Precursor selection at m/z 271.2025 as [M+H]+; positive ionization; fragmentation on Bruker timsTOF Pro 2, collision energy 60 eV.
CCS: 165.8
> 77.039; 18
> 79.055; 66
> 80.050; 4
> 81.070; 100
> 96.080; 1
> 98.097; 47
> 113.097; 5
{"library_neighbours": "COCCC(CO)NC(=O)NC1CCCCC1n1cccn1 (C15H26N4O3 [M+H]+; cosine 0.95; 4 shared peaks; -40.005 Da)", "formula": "C14H26N2O3", "smiles": "COC1CCCC(NC(=O)NCC2CCC(O)C2)C1"}
